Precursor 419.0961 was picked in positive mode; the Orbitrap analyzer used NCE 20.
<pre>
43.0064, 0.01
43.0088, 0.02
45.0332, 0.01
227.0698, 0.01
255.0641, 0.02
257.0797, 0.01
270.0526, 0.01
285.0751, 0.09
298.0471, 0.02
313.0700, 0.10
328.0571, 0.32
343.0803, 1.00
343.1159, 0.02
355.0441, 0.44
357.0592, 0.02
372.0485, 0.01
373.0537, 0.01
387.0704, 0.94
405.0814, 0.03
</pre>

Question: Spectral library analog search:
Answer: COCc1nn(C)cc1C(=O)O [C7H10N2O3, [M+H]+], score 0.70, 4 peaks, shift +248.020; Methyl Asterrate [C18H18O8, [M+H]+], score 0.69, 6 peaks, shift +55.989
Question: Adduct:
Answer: [M+H]+
Question: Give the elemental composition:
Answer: C20H18O10
Question: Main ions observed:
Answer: 387.0704 C19H15O9+, 355.0441 C18H11O8+, 343.0803 C18H15O7+, 328.0571 C17H12O7+, 313.0700 C17H13O6+
Question: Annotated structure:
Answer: COC(=O)c1cc(OC)c2c(c1-c1c(C(=O)OC)cc(OC)c3c1OCO3)OCO2
Question: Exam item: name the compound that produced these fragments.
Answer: Bifendate
